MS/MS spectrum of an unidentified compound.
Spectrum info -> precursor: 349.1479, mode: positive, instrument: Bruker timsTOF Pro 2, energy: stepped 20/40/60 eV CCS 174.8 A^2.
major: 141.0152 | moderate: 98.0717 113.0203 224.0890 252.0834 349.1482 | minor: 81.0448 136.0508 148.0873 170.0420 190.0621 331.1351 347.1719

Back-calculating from [M+H]+, 349.1479 - 1.0073 yields a neutral mass of 348.1406 Da.
Elemental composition C17H18F2N4O2 (+2.4 ppm, RDBE 10), picked from 70 formulas within 10 ppm.
Peak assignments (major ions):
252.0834 C13H12F2NO2+, loss of C4H7N3
224.0890 C12H12F2NO+, loss of C5H7N3O
141.0152 C7H3F2O+, loss of C10H16N4O
113.0203 C6H3F2+, loss of C11H16N4O2
98.0717 C4H8N3+, loss of C13H11F2NO2
Explained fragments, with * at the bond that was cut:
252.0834 *C(=O)C1CCN(C(=O)c2ccc(F)cc2F)CC1
224.0890 *C1CCN(C(=O)c2ccc(F)cc2F)CC1
141.0152 *C(=O)c1ccc(F)cc1F
113.0203 *c1ccc(F)cc1F
The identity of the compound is Cn1ccc(NC(=O)C2CCN(C(=O)c3ccc(F)cc3F)CC2)n1, formula C17H18F2N4O2.
